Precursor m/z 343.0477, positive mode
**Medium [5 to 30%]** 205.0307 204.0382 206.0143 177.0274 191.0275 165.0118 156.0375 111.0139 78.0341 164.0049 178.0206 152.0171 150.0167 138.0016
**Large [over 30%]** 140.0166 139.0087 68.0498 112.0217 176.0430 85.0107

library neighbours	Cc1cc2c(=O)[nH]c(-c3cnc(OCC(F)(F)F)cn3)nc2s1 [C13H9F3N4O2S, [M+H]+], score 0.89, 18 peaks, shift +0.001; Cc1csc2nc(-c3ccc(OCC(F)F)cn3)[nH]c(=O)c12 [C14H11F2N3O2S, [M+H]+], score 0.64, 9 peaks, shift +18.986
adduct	[M+H]+
formula	C13H9F3N4O2S
groups	thiophene, pyrimidine, trifluoromethyl
smiles	Cc1csc2nc(-c3cnc(OCC(F)(F)F)cn3)[nH]c(=O)c12
instrument	Bruker timsTOF Pro 2
collision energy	60 eV
ccs	172.6
